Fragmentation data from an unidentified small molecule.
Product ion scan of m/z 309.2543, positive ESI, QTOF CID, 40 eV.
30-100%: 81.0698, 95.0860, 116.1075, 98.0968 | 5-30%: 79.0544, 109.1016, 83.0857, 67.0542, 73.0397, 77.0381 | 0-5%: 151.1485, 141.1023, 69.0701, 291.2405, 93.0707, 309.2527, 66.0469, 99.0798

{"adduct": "[M+H]+", "formula": "C18H32N2O2", "smiles": "O=C(NCCC1CC(O)C1)NC1CCC2(CCCCC2)CC1", "name": "3-[2-(3-hydroxycyclobutyl)ethyl]-1-{spiro[5.5]undecan-3-yl}urea"}
